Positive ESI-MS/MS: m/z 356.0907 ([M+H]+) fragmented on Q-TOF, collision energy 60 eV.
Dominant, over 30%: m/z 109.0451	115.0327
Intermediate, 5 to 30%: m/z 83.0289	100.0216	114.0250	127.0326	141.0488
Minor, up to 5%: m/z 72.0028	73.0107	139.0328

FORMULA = C15H18FN3O2S2
SMILES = Cc1csc(N2CCN(S(=O)(=O)Cc3cccc(F)c3)CC2)n1
